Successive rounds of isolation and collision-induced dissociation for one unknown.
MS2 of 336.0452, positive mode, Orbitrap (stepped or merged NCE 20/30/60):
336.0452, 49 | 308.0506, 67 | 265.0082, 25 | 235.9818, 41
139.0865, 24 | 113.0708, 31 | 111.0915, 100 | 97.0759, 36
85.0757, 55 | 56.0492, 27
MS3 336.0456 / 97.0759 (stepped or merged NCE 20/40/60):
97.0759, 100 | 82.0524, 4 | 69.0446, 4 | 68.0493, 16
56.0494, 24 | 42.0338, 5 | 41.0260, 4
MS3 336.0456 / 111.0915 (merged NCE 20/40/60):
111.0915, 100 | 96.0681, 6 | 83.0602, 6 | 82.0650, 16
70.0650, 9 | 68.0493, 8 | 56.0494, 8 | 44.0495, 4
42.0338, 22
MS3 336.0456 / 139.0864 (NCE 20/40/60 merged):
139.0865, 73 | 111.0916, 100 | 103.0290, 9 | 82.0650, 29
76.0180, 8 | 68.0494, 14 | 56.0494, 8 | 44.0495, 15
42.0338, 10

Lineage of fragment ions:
C13H15BrN5O+, minus C8H6BrN3O gives C5H9N2+
C13H15BrN5O+, minus C7H4BrN3O gives C6H11N2+
C13H15BrN5O+, minus C6H4BrN3 gives C7H11N2O+
1. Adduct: [M+H]+
2. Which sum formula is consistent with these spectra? C13H14BrN5O
3. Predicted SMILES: N#Cc1cc(Br)cnc1N1CC(N2CCNC(=O)C2)C1
4. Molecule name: 5-bromo-2-[3-(3-oxopiperazin-1-yl)azetidin-1-yl]pyridine-3-carbonitrile
